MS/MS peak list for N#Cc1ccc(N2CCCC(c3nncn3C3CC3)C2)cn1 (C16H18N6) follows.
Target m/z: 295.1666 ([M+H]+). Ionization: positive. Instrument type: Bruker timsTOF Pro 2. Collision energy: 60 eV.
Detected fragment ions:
peak_mz	rel. int.	label
146.072	100.0	C8H8N3+
184.087	54.9	C11H10N3+
103.030	39.2	C6H3N2+
130.040	37.3	C7H4N3+
170.072	30.2	C10H8N3+
119.060	28.7	C7H7N2+
131.048	28.6	C7H5N3+
96.056	15.0	C4H6N3+
156.056	15.0	C9H6N3+
118.041	14.6	C6H4N3+
92.050	12.9
157.063	11.9	C9H7N3+
CCS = 176.2
